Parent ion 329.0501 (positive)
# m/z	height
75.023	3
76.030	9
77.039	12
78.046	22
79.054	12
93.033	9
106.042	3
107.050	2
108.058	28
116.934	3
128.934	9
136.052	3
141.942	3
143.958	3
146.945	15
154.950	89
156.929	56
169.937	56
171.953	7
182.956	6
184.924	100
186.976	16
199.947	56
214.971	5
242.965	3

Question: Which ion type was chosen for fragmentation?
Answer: [M+H]+
Question: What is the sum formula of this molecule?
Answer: C13H17BrN2O3
Question: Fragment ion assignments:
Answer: 199.947 C7H5BrO2+, 186.976 C7H8BrO+, 169.937 C6H3BrO+, 154.950 C6H4Br+, 108.058 C7H8O+
Question: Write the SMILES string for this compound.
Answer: COc1cc(C(=O)N2CCC(N)C2)cc(OC)c1Br
Question: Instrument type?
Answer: Bruker timsTOF Pro 2
Question: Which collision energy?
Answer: 60 eV
Question: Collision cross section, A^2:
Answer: 169.7
